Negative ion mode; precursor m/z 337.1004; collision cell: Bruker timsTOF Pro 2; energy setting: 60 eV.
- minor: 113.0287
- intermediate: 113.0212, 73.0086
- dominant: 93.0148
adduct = [M-H]-
candidate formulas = C16H16F2N2O4 (-0.4 ppm), C10H17F2N6O3P (+2.6 ppm), C11H14N8O5 (-3.1 ppm), C9H21F2N2O7P (+6.6 ppm), C24H15FO (-8.9 ppm); 83 CHNOPSFCl formulas within 10 ppm
formula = C16H16F2N2O4
fragments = 113.0212 C6H3F2-, 93.0148 C6H2F-, 73.0086 C6H-
rdbe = 9
smiles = N1(C(=O)c2c(F)cccc2F)CCN(C(=O)C2(C(=O)O)CC2)CC1
